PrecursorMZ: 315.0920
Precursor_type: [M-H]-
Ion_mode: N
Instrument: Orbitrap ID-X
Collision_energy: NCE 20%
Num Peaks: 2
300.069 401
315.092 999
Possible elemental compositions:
C15H16N4O2S (-0.4 ppm), C11H19ClF2N2O4 (-2.7 ppm), C14H20O6S (+3.9 ppm); 29 CHNOPSFCl formulas within 5 ppm
Formula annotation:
C15H16N4O2S
What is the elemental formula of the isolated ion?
C15H15N4O2S-
Which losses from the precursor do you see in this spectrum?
CH3 (a methyl radical) to 300.069
Equivalents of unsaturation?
10
What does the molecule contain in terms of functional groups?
amide, methoxy, benzene ring, pyrazole, thiazole
Canonical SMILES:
c12cc(OC)ccc1nc(NC(=O)c1cc(C)nn1CC)s2
